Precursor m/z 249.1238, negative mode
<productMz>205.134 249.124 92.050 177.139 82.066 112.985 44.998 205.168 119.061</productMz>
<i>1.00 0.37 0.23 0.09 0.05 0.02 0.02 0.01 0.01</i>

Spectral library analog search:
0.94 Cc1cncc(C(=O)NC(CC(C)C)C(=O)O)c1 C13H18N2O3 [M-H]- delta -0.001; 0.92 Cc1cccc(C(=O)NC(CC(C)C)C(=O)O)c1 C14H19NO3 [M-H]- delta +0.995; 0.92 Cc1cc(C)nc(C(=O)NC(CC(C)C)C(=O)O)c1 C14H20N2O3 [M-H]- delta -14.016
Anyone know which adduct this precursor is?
[M-H]-
Molecular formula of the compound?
C13H18N2O3
Formula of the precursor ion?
C13H17N2O3-
Which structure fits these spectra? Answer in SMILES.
Cc1cccnc1C(=O)NC(CC(C)C)C(=O)O
Instrument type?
Orbitrap ID-X
Collision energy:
NCE 20/30/60 merged
